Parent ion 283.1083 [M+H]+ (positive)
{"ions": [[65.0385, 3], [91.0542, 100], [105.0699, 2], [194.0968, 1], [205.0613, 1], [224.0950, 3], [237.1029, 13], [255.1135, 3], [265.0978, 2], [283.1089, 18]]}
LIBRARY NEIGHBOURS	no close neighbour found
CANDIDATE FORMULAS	C8H16ClFN6O2 (+1.0 ppm), C16H14N2O3 (+2.1 ppm), C8H15F5N2O3 (+2.6 ppm), C13H18ClF3O (+4.2 ppm), C8H18N4O5S (+4.4 ppm); 16 CHNOPSFCl formulas within 5 ppm
FORMULA	C16H14N2O3
PRECURSOR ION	C16H15N2O3+
NEUTRAL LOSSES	CO (carbon monoxide) to 255.1135; CH2O2 (formic acid (or H2O + CO)) to 237.1029
DIAGNOSTIC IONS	91.0542 = benzyl/tropylium
CLASS	Organoheterocyclic compounds > Benzopyrazoles > Indazoles
GROUPS	carboxylic acid, benzene ring, pyrazole
NAME	bendazac
SMILES	O=C(O)COc1nn(Cc2ccccc2)c2ccccc12
INSTRUMENT	Orbitrap ID-X
COLLISION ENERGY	merged NCE 20/30/60
